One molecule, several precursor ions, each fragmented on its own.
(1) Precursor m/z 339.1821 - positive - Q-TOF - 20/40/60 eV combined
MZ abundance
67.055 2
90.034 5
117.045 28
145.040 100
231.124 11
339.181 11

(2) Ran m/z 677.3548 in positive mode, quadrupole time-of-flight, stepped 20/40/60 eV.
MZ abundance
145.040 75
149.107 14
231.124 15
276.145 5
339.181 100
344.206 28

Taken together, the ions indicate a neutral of 338.1748 from 339.1821 as [M+H]+, 338.1738 from 677.3548 as [2M+H]+.
FORMULA	C19H22N4O2
FRAGMENTS	from the [M+H]+ precursor, 231.124 C12H15N4O+; 145.040 C8H5N2O+; 117.045 C7H5N2+; 90.034 C6H4N+
SMILES	O=C(CC1C=CCC1)N1CCN(C(=O)c2ccc3[nH]cnc3c2)CC1
